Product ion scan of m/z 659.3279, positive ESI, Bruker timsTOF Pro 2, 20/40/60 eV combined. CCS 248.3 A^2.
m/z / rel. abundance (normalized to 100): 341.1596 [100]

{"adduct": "[2M+Na]+", "formula": "C16H22N4O3", "fragments": "341.1596 C16H22N4NaO3+"}
